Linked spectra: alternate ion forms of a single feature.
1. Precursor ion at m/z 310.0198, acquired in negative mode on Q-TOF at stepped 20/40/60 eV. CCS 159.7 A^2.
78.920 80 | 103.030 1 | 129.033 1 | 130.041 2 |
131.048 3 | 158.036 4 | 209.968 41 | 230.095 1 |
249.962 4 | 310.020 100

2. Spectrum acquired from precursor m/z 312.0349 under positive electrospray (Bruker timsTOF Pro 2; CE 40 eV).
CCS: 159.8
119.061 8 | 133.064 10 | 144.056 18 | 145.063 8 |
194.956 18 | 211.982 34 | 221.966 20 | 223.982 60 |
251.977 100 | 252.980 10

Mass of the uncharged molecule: 311.0271 from 310.0198 as [M-H]-; 311.0276 from 312.0349 as [M+H]+.
Elemental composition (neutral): C12H14BrN3O2
Identify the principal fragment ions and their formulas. from the [M-H]- precursor, 249.962 C9H5BrN3O-; 209.968 C7H5BrN3-; 158.036 C8H4N3O-; 78.920 Br-
Q: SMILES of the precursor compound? CC(C)OCC(=O)Nc1ncc2[nH]ccc2c1Br
